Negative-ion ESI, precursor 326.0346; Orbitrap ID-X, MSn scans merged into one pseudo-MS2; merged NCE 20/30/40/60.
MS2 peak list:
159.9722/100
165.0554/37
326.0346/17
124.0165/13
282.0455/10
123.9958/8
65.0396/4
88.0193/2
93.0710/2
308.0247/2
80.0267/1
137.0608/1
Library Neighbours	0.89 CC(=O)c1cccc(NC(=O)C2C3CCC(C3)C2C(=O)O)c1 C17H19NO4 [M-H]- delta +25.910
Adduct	[M-H]-
Formula	C15H15Cl2NO3
Fragments	282.0455 C14H14Cl2NO-; 165.0554 C9H9O3-; 159.9722 C6H4Cl2N-; 123.9958 C6H3ClN-; 65.0396 C5H5-
Rdbe	8
Smiles	O=C(O)C1C2CCC(C2)C1C(=O)Nc1ccc(Cl)c(Cl)c1
